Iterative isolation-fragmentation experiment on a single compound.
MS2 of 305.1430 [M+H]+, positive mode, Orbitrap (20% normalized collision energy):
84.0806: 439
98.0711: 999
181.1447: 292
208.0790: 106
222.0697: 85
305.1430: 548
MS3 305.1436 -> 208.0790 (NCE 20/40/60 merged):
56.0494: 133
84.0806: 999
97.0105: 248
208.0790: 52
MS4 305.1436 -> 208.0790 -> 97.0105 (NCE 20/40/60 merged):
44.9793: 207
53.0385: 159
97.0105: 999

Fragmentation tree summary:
C15H21N4OS+ -(C4H7N3)-> C11H14NOS+ -(C6H9NO)-> C5H5S+
{"formula": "C15H20N4OS", "name": "1-[2-(4-ETHYL-4H-1,2,4-TRIAZOL-3-YL)PIPERIDIN-1-YL]-2-(THIOPHEN-3-YL)ETHAN-1-ONE", "smiles": "N1(C(=O)Cc2ccsc2)CCCCC1c1nncn1CC"}
